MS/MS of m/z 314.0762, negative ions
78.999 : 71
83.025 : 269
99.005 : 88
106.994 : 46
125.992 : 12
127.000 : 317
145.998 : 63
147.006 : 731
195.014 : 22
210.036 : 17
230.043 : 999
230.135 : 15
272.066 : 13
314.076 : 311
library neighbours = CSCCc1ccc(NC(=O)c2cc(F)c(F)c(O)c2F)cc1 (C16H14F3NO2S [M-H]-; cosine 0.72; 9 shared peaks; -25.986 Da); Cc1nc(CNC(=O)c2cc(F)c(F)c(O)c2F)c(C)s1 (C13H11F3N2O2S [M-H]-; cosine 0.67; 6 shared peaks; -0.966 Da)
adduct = [M-H]-
formula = C13H12F3N3O3
precursor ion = C13H11F3N3O3-
fragments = 230.043 C10H7F3NO2-; 147.006 C6H2F3O-; 127.000 C6HF2O-; 99.005 C5HF2-; 83.025 C3H3N2O-
smiles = C(CC)(NC(=O)c1cc(F)c(F)c(O)c1F)c1noc(C)n1
instrument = Bruker timsTOF Pro 2
collision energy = stepped 20/40/60 eV
ccs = 173.3
